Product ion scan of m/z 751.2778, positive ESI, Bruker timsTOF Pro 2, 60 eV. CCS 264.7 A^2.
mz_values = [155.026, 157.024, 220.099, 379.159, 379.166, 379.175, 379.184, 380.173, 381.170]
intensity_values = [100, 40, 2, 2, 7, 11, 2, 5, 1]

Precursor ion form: [2M+H]+. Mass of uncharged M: 375.1350. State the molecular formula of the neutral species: C19H22ClN3O3. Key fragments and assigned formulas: 155.026 C8H8ClO+. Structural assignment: O=C(CN(C)Cc1ccc(OC)c(Cl)c1)Nc1ccc(NC(C)=O)cc1.
